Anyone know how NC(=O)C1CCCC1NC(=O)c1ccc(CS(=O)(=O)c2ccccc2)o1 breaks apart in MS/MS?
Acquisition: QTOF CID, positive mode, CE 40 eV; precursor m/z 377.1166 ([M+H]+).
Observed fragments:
67.0542	5
94.0651	5
95.0497	100
97.0289	5
124.0407	5
147.0809	23
190.0866	12
218.0811	6
219.0881	7
